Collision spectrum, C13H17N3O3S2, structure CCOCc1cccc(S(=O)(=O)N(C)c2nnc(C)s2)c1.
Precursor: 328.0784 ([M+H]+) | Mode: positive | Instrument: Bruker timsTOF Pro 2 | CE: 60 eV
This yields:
Big peaks [30-100%]: 89.039 [C7H5+]
Mid-size peaks [5-30%]: 77.040 [C6H5+],91.055 [C7H7+],99.002 [C3H3N2S+],104.050,115.055 [C9H7+],116.050,117.058,118.065,128.028 [C4H6N3S+],128.050,143.061
Small peaks [0-5%]: 79.055 [C6H7+],101.039 [C8H5+],121.011,130.066,134.019,148.023,161.018,202.044
